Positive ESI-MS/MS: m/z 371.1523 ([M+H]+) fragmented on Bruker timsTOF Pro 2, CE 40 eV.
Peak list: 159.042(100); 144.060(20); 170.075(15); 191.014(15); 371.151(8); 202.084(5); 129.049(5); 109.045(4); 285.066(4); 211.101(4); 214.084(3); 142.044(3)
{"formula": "C17H21F3N4S", "smiles": "c1cc(C(F)(F)F)ccc1CN1CCN(c2nc(C(C)C)ns2)CC1"}
